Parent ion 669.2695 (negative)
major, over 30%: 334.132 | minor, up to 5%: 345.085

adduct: [2M-H]-
formula: C18H17N5O2
fragments: 334.132 C18H16N5O2-
instrument: Bruker timsTOF Pro 2
collision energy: 20 eV
ccs: 244.8
